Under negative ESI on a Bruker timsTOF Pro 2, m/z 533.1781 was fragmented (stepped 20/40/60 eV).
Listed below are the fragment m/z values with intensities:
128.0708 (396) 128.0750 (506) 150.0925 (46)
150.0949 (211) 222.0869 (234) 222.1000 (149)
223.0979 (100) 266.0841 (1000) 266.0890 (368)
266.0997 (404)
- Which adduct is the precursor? [2M-H]-
- Molecule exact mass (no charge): 267.0929
- How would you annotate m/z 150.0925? C9H12NO-
- Composition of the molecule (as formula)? C13H17NO3S
- Notes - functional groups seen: carboxylic acid; amide; piperidine; thiophene
- Proposed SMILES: O=C(O)C1CCCN(C(=O)CCc2cccs2)C1
